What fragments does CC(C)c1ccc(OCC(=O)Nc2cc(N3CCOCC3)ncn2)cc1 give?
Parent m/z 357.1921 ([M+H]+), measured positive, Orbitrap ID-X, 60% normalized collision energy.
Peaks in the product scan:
30-100%: 180.1005 [C8H12N4O+] 191.0926 [C9H11N4O+] 221.1034 [C10H13N4O2+] 181.1082 [C8H13N4O+] 193.1084 [C9H13N4O+] 149.0819 [C7H9N4+] 135.0663 [C6H7N4+] 123.0787 [C6H9N3+]
5-30%: 207.0877 [C9H11N4O2+] 165.0768 [C7H9N4O+] 123.0663 [C5H7N4+] 150.0897 [C7H10N4+]
